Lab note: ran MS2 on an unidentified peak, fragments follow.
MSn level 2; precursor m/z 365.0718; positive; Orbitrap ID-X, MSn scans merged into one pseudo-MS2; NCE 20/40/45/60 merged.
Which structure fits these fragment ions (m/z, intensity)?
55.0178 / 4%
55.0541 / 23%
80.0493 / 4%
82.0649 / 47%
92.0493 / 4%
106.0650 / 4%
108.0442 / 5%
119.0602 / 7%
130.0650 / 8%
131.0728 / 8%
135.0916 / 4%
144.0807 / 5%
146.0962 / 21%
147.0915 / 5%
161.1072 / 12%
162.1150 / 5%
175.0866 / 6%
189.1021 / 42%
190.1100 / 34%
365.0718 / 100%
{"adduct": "[M+H]+", "neutral_mass": "364.0648", "precursor_ion": "C17H18ClN2O3S+", "fragments": "190.1100 C11H14N2O+, 189.1021 C11H13N2O+, 161.1072 C10H13N2+, 146.0962 C10H12N+, 131.0728 C9H9N+, 130.0650 C9H8N+, 82.0649 C5H8N+, 55.0541 C4H7+", "formula": "C17H17ClN2O3S", "rdbe": "10", "groups": "lactam, aniline nitrogen, sulfonamide, benzene ring, aryl chloride", "smiles": "O=C1CCCCN1c1ccc(NS(=O)(=O)c2ccccc2Cl)cc1"}
